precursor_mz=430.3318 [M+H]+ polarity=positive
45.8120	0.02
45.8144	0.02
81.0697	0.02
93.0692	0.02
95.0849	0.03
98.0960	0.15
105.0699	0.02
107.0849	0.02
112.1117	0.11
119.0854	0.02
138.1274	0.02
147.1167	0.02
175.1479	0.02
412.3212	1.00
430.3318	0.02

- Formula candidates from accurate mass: C27H43NO3 (+0.5 ppm), C17H41F2N7O3 (+1.5 ppm), C22H44ClN5O (+2.5 ppm), C21H44N5O2P (+2.9 ppm); 9 CHNOPSFCl formulas within 5 ppm
- Deduce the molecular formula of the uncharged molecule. C27H43NO3
- How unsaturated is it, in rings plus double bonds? 7
- What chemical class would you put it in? Steroids and steroid derivatives / Steroidal alkaloids
- Structural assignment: CC1CCC2N(C1)CC1C3CC4C(CC(=O)C5CC(O)CCC54C)C3CCC1C2(C)O
- Which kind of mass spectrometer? Orbitrap ID-X
- Collision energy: NCE 60
